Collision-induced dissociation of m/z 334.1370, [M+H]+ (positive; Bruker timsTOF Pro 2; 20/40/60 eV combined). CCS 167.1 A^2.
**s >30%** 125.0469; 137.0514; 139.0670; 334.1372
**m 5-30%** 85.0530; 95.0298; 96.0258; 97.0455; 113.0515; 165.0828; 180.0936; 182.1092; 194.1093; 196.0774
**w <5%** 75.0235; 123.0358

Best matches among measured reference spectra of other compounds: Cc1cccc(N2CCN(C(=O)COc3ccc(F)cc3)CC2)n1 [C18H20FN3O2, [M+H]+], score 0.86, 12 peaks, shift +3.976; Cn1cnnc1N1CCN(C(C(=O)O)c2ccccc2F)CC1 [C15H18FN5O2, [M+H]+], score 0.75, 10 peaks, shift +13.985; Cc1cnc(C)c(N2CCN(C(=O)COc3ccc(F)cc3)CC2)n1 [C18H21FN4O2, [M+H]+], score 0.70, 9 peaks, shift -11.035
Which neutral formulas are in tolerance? C12H20F5N3S (-0.3 ppm), C17H17F2N3O2 (+2.5 ppm), C12H20FN5O3S (+7.9 ppm), C11H22ClF2N3O4 (+9.1 ppm); 54 CHNOPSFCl formulas within 10 ppm
Give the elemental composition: C17H17F2N3O2
Major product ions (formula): 196.0774 C10H11FNO2+, 182.1092 C9H13FN3+, 139.0670 C7H8FN2+, 137.0514 C7H6FN2+, 125.0469 C6H7NO2+
Sum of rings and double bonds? 10
Top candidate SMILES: O=C(COc1ccc(F)cc1)N1CCN(c2ncccc2F)CC1
